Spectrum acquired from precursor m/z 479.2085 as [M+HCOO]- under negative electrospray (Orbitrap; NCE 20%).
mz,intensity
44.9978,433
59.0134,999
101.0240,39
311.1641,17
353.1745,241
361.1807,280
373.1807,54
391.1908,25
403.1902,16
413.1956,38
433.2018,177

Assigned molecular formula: C24H31FO6. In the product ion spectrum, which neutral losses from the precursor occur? CH2O2 (formic acid from the adduct) to 433.2018. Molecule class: Pregnane steroids. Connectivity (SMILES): CC(=O)OCC(=O)C1(O)C(C)CC2C3CCC4=CC(=O)C=CC4(C)C3(F)C(O)CC21C. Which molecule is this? Dexamethasone acetate.
